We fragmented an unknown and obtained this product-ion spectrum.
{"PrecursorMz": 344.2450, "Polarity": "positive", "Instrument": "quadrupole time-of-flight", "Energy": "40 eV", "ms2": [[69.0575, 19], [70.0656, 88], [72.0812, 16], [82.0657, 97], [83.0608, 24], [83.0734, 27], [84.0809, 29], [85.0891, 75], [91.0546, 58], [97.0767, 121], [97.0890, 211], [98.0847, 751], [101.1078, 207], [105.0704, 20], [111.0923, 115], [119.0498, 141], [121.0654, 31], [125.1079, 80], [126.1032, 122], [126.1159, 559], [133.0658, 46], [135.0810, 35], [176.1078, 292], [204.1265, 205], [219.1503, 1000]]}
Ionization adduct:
[M+H]+
Elemental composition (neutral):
C19H29N5O
Notes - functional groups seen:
tertiary amine, benzene ring, piperazine
Q: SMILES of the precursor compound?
CC(C)c1nnc(CN2CCN(CCOc3ccccc3)CC2)n1C
